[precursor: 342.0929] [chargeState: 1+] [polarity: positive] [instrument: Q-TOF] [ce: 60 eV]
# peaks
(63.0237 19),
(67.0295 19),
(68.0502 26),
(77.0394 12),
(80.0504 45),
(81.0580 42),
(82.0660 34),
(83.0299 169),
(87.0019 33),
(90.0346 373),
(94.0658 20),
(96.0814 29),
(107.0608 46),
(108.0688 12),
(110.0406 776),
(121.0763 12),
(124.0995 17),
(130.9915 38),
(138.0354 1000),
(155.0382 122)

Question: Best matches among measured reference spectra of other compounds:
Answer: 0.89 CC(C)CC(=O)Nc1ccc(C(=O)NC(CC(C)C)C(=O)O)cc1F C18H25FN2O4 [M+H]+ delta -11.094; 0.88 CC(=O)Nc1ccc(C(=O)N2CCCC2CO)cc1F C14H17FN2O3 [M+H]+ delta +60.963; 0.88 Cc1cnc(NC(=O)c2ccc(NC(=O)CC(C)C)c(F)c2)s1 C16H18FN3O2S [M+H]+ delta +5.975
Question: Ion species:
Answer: [M+H]+
Question: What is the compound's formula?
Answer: C14H16FN3O4S
Question: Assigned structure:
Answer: CC(C)Cn1cnc(S(=O)(=O)Nc2ccc(C(=O)O)cc2F)c1
